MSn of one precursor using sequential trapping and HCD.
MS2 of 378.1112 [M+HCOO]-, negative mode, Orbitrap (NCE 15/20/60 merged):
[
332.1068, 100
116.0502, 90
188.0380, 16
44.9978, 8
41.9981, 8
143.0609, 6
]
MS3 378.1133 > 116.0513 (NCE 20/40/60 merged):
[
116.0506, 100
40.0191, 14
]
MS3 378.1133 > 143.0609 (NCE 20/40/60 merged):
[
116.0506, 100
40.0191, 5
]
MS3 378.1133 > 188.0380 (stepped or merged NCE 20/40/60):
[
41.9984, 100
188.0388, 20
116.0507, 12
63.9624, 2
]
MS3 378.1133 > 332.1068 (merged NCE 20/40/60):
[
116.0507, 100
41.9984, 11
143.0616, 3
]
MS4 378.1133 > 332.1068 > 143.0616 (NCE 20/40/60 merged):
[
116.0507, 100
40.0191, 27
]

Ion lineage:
C17H20N3O5S- -(C8H13NO5S)-> C9H7N2-
C17H20N3O5S- -(C10H10N2O2)-> C7H10NO3S-
C17H20N3O5S- -(CH2O2)-> C16H18N3O3S- -(C7H11NO3S)-> C9H7N2-
FORMULA	C16H19N3O3S
SMILES	O=C(NCC1CCCS(=O)(=O)C1)c1ccnn1-c1ccccc1
